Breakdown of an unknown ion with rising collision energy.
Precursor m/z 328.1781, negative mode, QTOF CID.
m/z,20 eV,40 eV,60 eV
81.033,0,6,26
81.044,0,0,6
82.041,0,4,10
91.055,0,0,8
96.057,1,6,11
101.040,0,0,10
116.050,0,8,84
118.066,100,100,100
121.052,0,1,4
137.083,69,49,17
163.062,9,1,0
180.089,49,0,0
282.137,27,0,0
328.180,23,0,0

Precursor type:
[M-H]-
Formula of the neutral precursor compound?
C17H23N5O2
Connectivity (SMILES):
CCOC(CNC(=O)NC1CCc2ncnn2C1)c1ccccc1
